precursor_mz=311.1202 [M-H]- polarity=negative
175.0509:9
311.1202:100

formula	C18H17FN2O2
fragments	175.0509 C9H7N2O2-
smiles	CC(=O)Nc1cccc(NC(=O)C2(c3ccc(F)cc3)CC2)c1
instrument	Orbitrap ID-X
collision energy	20% (normalized)
